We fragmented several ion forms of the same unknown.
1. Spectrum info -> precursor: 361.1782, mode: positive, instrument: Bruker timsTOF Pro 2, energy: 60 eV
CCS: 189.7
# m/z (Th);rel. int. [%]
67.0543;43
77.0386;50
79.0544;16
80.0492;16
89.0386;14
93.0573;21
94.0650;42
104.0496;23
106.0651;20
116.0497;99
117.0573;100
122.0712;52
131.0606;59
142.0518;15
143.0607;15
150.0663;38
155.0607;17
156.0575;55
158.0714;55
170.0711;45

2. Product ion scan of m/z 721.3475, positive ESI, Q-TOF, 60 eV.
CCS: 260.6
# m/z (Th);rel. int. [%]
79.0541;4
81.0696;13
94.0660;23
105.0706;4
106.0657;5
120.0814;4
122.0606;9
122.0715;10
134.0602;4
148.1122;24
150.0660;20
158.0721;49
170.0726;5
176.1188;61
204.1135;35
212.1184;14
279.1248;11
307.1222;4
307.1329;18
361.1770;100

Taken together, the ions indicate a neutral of 360.1709 from 361.1782 as [M+H]+; 360.1701 from 721.3475 as [2M+H]+.
State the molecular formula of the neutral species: C20H20N6O. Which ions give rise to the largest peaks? from the [M+H]+ precursor, 158.0714 C9H8N3+, 156.0575 C9H6N3+, 131.0606 C8H7N2+, 117.0573 C8H7N+, 116.0497 C8H6N+. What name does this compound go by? 1-cyclobutyl-6-[3-(1H-indol-4-yl)-1,2,4-oxadiazol-5-yl]-4,5,6,7-tetrahydro-1H-1,2,3-benzotriazole. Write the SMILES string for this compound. c1cc(-c2noc(C3CCc4nnn(C5CCC5)c4C3)n2)c2cc[nH]c2c1.
